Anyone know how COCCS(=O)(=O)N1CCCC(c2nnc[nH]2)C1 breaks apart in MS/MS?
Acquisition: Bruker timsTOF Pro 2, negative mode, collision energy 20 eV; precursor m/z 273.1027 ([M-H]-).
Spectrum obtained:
30-100%:
241.0760 [C9H13N4O2S-]
5-30%:
149.0836 [C7H9N4-] 151.0995 [C7H11N4-]
